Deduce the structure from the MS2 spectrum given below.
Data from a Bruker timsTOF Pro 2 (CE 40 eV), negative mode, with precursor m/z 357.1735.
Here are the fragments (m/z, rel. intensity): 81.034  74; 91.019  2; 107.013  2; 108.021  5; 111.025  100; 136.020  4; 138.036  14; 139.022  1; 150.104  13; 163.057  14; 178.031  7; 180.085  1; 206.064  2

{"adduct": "[M-H]-", "formula": "C19H23FN4O2", "smiles": "CC(C1CC1)n1cc(NC(=O)NC2CCCOc3cc(F)ccc32)cn1"}
